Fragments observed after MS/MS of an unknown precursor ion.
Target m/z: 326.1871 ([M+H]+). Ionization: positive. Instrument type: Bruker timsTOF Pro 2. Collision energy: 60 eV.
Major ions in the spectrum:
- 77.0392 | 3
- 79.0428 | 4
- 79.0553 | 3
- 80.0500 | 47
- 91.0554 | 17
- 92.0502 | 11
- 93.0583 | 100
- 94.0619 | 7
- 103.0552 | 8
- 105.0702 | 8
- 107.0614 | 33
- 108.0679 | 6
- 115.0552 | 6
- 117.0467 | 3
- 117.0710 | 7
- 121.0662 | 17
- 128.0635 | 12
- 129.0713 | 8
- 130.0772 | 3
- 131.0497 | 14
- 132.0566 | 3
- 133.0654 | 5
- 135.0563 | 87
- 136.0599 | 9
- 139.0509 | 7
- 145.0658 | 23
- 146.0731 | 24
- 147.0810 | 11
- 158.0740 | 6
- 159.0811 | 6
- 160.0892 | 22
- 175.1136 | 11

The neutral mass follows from [M+H]+ as 326.1871 - 1.0073 = 325.1798 Da.
28 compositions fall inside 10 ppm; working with C19H23N3O2 (+2.4 ppm; RDBE 10).
Fragments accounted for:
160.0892 C9H10N3+, loss of C10H14O2
146.0731 C8H8N3+, loss of C11H16O2
145.0658 C10H9O+, loss of C9H15N3O
135.0563 C7H7N2O+, loss of C12H17NO
121.0662 C8H9O+, loss of C11H15N3O
107.0614 C6H7N2+, loss of C13H17NO2
93.0583 C6H7N+, loss of C13H17N2O2
91.0554 C7H7+, loss of C12H17N3O2; benzyl/tropylium
80.0500 C5H6N+, loss of C14H18N2O2
Taken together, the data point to COc1ccc2c(c1)CCCC2CNC(=O)NCc1ccncc1 (C19H23N3O2).
